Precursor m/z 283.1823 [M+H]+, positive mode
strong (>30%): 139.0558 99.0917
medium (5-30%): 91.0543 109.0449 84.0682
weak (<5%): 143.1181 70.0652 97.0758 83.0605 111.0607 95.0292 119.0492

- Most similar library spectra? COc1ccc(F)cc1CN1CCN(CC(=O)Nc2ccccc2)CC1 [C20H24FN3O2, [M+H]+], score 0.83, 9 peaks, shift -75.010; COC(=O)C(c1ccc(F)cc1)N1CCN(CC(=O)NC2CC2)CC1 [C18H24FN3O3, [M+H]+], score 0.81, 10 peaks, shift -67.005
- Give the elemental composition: C15H23FN2O2
- Which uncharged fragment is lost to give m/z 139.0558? C7H16N2O
- Which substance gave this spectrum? (2S)-1-(4-{[2-fluoro-5-(hydroxymethyl)phenyl]methyl}piperazin-1-yl)propan-2-ol
- Translate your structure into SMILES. CC(O)CN1CCN(Cc2cc(CO)ccc2F)CC1
- Instrument: Bruker timsTOF Pro 2
- Energy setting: 40 eV
- CCS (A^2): 169.4
